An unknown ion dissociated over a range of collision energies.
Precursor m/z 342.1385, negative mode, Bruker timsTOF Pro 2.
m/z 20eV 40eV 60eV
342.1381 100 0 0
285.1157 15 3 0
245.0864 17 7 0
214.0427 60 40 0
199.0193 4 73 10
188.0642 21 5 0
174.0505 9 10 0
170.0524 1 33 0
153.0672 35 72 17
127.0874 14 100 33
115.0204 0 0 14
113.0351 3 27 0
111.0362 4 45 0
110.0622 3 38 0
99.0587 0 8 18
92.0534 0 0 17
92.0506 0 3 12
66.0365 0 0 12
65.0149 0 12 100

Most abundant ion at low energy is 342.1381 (C14H18F2N5O3-); at high energy it is 65.0149 (C3HN2-).
Q: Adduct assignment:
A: [M-H]-
Q: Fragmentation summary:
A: 285.1157 C12H15F2N4O2-, 245.0864 C9H11F2N4O2-, 188.0642 C7H8F2N3O-, 170.0524 C7H6F2N3-, 153.0672 C7H9N2O2-, 127.0874 C6H11N2O-, 113.0351 C4H5N2O2-, 111.0362 C5H4FN2-
Q: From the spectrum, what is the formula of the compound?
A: C14H19F2N5O3
Q: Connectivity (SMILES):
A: CNC(=O)C1CCCN1C(=O)CNC(=O)c1cc(C(F)F)n(C)n1
Q: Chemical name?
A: 5-(difluoromethyl)-1-methyl-N-{2-[2-(methylcarbamoyl)pyrrolidin-1-yl]-2-oxoethyl}-1H-pyrazole-3-carboxamide
